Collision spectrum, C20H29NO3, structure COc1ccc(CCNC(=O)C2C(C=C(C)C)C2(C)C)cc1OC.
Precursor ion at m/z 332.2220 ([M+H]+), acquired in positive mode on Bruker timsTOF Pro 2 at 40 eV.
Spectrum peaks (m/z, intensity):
[165.092, 100] = C10H13O2+
[150.068, 55] = C9H10O2+
[123.117, 18] = C9H15+
[81.070, 18] = C6H9+
[105.070, 15] = C8H9+
[134.073, 13] = C9H10O+
[133.064, 12] = C9H9O+
[208.097, 9] = C11H14NO3+
